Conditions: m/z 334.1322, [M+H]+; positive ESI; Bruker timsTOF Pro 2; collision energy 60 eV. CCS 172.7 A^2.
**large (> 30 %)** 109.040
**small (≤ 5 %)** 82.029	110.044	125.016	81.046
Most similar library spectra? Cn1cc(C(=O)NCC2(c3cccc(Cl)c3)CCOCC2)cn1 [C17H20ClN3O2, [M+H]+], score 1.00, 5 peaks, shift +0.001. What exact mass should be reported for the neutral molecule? 333.1244. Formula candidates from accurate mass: C17H20ClN3O2 (+1.6 ppm), C13H18F3N5S (+4.3 ppm), C12H20FN5O3S (-6.5 ppm); 58 CHNOPSFCl formulas within 10 ppm. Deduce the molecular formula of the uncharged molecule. C17H20ClN3O2. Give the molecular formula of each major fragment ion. 109.040 C5H5N2O+. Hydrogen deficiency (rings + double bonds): 9. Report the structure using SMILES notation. Cn1cc(C(=O)NCC2(c3ccccc3Cl)CCOCC2)cn1. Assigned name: N-{[4-(2-chlorophenyl)oxan-4-yl]methyl}-1-methyl-1H-pyrazole-4-carboxamide.
